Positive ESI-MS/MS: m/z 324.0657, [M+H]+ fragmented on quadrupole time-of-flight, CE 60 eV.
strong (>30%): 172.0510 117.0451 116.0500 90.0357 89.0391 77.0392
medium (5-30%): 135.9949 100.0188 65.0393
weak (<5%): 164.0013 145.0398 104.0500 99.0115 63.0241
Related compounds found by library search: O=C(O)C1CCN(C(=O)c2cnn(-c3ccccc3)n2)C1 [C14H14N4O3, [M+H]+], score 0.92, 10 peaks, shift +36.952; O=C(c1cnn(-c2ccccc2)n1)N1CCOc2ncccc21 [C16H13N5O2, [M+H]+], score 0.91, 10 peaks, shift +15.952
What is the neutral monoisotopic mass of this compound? 323.0574
Candidate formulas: C9H16ClF2NO7 (+0.3 ppm), C18H10FNO4 (-3.0 ppm), C16H10ClN5O (+3.2 ppm), C9H6F5N7O (+9.4 ppm); 80 CHNOPSFCl formulas within 10 ppm
Provide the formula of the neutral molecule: C16H10ClN5O
Assigned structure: c1cccc(-n2ncc(C(=O)Nc3ccc(C#N)c(Cl)c3)n2)c1
Structure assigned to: N-(3-chloro-4-cyanophenyl)-2-phenyl-2H-1,2,3-triazole-4-carboxamide
